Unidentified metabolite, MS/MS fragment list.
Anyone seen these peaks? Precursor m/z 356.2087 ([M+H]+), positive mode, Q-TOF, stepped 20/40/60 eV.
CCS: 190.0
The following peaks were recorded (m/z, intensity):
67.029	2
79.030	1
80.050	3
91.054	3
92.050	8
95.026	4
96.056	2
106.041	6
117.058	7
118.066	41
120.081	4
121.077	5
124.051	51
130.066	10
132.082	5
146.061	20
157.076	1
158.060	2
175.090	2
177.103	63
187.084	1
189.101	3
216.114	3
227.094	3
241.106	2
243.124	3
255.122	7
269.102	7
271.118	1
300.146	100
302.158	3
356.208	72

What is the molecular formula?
C19H25N5O2
Resolved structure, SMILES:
CC(C)COc1cncc(NCC2CC(=O)N(C)C2c2cccnc2)n1
What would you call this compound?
(4S,5R)-1-methyl-4-({[6-(2-methylpropoxy)pyrazin-2-yl]amino}methyl)-5-(pyridin-3-yl)pyrrolidin-2-one
